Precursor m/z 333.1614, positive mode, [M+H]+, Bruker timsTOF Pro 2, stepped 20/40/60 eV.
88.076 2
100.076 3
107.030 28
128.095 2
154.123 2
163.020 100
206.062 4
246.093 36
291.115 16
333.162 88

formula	C18H21FN2O3
precursor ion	C18H22FN2O3+
fragments	291.115 C15H16FN2O3+; 246.093 C14H13FNO2+; 206.062 C11H9FNO2+; 163.020 C9H4FO2+; 107.030 C7H4F+
neutral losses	C4H9NO (morpholine) to 246.093
smiles	CC1CN(C(=O)c2cc3cccc(F)c3o2)CC1N1CCOCC1
